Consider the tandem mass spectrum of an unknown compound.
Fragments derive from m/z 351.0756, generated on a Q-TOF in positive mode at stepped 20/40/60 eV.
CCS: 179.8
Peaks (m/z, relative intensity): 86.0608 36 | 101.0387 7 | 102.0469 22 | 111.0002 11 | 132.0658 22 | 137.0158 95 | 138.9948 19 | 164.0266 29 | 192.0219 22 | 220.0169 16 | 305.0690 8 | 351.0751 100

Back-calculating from [M+H]+, 351.0756 - 1.0073 yields a neutral mass of 350.0683 Da.
Formula: C16H15ClN2O5, +3.9 ppm, RDBE 10 (one of 129 candidates at 10 ppm).
Sub-formulas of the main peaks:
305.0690 C15H14ClN2O3+, loss of formic acid (or H2O + CO) (CH2O2)
220.0169 C11H7ClNO2+, loss of C5H9NO3
192.0219 C10H7ClNO+, loss of C6H9NO4
164.0266 C9H7ClN+, loss of C7H9NO5
132.0658 C5H10NO3+, loss of C11H6ClNO2
111.0002 C6H4Cl+, loss of C10H12N2O5
86.0608 C4H8NO+, loss of C12H8ClNO4
Substructures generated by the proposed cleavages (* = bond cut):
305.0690 *C1CN(C(=O)Cc2coc(-c3ccc(Cl)cc3)n2)CCO1
220.0169 *C(=O)Cc1coc(-c2ccc(Cl)cc2)n1
192.0219 *Cc1coc(-c2ccc(Cl)cc2)n1
132.0658 *N1CCOC(C(=O)O)C1
Spectrum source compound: O=C(O)C1CN(C(=O)Cc2coc(-c3ccc(Cl)cc3)n2)CCO1, C16H15ClN2O5.
